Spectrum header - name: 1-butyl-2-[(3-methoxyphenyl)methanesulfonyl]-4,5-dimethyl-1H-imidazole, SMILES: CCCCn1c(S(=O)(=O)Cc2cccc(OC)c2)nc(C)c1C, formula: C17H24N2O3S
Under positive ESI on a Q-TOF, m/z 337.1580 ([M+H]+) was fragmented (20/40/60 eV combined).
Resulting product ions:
77.0396	6
91.0550	26
109.0766	6
121.0656	100
143.0280	7
173.1081	6
199.0906	26
201.1036	5
202.1108	10
217.1344	18
273.1976	79
337.1593	51
Collision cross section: 173.5
